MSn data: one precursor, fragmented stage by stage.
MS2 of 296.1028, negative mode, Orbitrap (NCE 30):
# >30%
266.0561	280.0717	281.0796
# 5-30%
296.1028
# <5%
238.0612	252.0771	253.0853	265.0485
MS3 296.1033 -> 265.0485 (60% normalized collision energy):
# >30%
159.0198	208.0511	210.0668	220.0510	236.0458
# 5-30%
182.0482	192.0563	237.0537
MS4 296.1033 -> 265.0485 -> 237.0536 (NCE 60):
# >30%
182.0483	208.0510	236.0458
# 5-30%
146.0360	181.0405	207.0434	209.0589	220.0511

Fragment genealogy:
C16H14N3O3- -(C2H7)-> C14H7N3O3- -(CO)-> C13H7N3O2-
Adduct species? [M-H]-
MolecularFormula: C16H15N3O3
Can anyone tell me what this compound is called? whi-p180
Proposed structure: COc1cc2ncnc(Nc3cccc(O)c3)c2cc1OC
